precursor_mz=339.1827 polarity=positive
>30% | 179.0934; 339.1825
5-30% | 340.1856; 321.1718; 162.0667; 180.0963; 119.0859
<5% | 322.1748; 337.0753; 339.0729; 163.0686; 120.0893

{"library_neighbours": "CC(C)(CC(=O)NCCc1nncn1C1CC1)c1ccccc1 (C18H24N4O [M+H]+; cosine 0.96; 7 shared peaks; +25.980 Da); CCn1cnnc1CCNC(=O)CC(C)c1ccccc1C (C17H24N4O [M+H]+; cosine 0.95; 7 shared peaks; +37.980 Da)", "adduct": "[M+H]+", "formula": "C19H22N4O2", "precursor_ion": "C19H23N4O2+", "fragments": "321.1718 C19H21N4O+; 179.0934 C8H11N4O+; 162.0667 C8H8N3O+", "smiles": "CC(C)(CC(=O)NCCc1nnc(-c2ccco2)[nH]1)c1ccccc1", "name": "N-{2-[5-(furan-2-yl)-4H-1,2,4-triazol-3-yl]ethyl}-3-methyl-3-phenylbutanamide", "instrument": "Bruker timsTOF Pro 2", "collision_energy": "20 eV", "ccs": "178.2"}
